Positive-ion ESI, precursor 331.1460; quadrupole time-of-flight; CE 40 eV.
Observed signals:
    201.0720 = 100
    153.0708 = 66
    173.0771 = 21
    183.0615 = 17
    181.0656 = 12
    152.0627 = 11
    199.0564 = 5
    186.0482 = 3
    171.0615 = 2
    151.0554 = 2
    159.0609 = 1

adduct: [M+H]+
precursor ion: C18H20FN2O3+
fragments: 201.0720 C13H10FO+, 183.0615 C13H8F+, 173.0771 C12H10F+
formula: C18H19FN2O3
rdbe: 10
smiles: CCC(=O)NCC(=O)NCc1ccccc1Oc1ccccc1F
